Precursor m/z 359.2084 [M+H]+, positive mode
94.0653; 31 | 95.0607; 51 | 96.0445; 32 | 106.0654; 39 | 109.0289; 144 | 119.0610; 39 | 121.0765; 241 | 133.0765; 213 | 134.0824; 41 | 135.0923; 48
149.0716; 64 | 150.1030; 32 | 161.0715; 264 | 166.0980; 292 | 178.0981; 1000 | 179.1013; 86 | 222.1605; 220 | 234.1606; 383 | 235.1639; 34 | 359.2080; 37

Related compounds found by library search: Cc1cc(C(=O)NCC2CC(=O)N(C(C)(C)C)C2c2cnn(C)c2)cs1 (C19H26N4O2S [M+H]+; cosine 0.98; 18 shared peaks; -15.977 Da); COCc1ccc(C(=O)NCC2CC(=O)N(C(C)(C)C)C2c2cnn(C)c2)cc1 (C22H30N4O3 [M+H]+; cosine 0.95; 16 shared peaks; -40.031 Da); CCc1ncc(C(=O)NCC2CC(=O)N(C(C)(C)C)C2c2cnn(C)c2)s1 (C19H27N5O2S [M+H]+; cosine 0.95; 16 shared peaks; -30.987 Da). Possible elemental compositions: C14H29F3N4OS (-0.8 ppm), C19H26N4O3 (+1.8 ppm), C14H32F2N4S2 (-7.0 ppm), C12H31FN6OS2 (+7.4 ppm); 45 CHNOPSFCl formulas within 10 ppm. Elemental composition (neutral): C19H26N4O3. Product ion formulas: 234.1606 C13H20N3O+; 178.0981 C9H12N3O+; 166.0980 C8H12N3O+. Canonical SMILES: Cc1cc(C(=O)NCC2CC(=O)N(C(C)(C)C)C2c2cnn(C)c2)co1. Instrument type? Bruker timsTOF Pro 2. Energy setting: stepped 20/40/60 eV. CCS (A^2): 188.6.
